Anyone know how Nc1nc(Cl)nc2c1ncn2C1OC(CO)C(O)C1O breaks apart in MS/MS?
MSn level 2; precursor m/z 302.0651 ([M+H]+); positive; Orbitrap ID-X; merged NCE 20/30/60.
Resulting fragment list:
57.033 4 <C3H5O+>
134.046 27 <C5H4N5+>
152.056 9
170.023 100 <C5H5ClN5+>
302.065 9 <C10H13ClN5O4+>
